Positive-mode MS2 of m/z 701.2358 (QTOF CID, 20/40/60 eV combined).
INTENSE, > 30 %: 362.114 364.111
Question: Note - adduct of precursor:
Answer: [2M+Na]+
Question: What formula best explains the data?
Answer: C17H22ClNO4
